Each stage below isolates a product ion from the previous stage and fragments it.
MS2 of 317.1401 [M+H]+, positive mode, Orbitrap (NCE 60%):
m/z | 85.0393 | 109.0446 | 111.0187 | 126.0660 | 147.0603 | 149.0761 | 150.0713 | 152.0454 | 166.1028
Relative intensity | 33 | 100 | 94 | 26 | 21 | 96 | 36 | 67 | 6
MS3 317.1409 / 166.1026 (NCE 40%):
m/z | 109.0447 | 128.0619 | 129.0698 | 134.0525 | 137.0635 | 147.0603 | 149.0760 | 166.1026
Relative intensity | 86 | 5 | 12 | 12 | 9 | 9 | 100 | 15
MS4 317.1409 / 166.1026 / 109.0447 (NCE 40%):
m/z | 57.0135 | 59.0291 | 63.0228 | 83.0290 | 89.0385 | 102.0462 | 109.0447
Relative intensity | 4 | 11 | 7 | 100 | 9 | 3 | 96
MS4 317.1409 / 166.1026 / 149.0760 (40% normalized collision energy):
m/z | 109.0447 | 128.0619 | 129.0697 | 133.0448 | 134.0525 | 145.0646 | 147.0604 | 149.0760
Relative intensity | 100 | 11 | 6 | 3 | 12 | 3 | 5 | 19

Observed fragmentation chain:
C16H18FN4O2+, minus C6H5N3O2 gives C10H13FN+, minus C3H7N gives C7H6F+
C16H18FN4O2+, minus C6H5N3O2 gives C10H13FN+, minus H3N gives C10H10F+
Formula: C16H17FN4O2. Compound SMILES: COc1cc(NC(=O)N2CCc3cccc(F)c3C2C)ncn1.
